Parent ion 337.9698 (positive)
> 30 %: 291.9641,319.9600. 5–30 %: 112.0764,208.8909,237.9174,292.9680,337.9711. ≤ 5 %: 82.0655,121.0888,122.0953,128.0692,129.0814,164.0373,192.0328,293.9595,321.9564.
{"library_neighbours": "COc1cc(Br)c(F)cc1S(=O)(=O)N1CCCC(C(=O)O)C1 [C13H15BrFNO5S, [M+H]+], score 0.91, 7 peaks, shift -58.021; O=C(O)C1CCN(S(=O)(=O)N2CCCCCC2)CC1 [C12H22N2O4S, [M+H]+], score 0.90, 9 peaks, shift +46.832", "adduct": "[M+H]+", "formula": "C10H12BrNO5S", "fragments": "319.9600 C10H11BrNO4S+, 291.9641 C9H11BrNO3S+, 237.9174 C5H5BrNO3S+, 208.8909 C4H2BrO3S+, 112.0764 C6H10NO+", "groups": "carboxylic acid; sulfonamide; piperidine; furan; aryl bromide", "smiles": "O=C(O)C1CCN(S(=O)(=O)c2ccc(Br)o2)CC1", "name": "1-[(5-bromofuran-2-yl)sulfonyl]piperidine-4-carboxylic acid", "instrument": "Bruker timsTOF Pro 2", "collision_energy": "20 eV", "ccs": "160.1"}
